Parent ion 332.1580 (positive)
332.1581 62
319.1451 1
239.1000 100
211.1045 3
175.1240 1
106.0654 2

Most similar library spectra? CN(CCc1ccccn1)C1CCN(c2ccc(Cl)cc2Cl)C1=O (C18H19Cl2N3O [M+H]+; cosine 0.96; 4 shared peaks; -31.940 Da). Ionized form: [M+H]+. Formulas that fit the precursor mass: C18H19F2N3O (+3.3 ppm), C12H21F4N3O3 (-3.6 ppm), C11H27FN3O3PS (+3.8 ppm), C21H18FN3 (+6.8 ppm), C14H26N3O2PS (+7.2 ppm); 42 CHNOPSFCl formulas within 10 ppm. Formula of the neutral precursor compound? C18H19F2N3O. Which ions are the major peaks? 239.1000 C12H13F2N2O+. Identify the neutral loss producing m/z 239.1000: C6H7N. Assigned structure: CN(CCc1ccccn1)C1CCN(c2c(F)cccc2F)C1=O. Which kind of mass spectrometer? Bruker timsTOF Pro 2. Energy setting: 20 eV. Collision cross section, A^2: 172.8.
